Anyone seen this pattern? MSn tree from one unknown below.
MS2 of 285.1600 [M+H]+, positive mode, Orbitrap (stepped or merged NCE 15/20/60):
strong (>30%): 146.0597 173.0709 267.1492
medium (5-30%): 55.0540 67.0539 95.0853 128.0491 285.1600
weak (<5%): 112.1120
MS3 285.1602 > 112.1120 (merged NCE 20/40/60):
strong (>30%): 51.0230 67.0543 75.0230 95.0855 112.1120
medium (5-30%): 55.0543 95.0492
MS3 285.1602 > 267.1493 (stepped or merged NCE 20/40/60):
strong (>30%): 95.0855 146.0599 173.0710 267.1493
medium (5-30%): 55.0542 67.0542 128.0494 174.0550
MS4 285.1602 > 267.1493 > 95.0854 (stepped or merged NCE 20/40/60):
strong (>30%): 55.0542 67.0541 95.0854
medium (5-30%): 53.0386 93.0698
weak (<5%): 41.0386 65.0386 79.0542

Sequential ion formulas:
C17H21N2O2+ -(C10H7NO2)-> C7H14N+
C17H21N2O2+ -(H2O)-> C17H19N2O+ -(C10H8N2O)-> C7H11+
Chemical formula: C17H20N2O2. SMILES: C1CCCCC1(O)CNC(=O)c1ccc2ccccc2n1.
